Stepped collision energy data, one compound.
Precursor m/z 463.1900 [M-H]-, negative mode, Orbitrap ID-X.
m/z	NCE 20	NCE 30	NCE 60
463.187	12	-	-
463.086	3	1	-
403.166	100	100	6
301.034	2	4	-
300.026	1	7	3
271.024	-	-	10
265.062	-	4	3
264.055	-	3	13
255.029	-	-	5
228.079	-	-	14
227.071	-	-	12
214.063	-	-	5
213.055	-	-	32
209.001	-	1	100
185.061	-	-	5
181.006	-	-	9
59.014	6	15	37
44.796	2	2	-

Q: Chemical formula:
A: C25H33ClO6
Q: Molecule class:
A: Organooxygen compounds / Carbonyl compounds
Q: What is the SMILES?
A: CC(=O)OC(CC1(C)C(C)CCC(=O)C1C)C(C)=CCc1c(O)c(Cl)c(C)c(C=O)c1O
Q: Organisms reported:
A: Neonectria coccinea, Nectria selenosporii
